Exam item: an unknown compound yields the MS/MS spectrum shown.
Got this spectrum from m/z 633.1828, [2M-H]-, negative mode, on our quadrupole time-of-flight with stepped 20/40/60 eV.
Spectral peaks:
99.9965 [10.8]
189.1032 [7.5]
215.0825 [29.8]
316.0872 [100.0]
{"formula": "C14H15N5O2S", "smiles": "[nH]1cc(CC(CO)NC(=O)Nc2nncs2)c2ccccc12"}
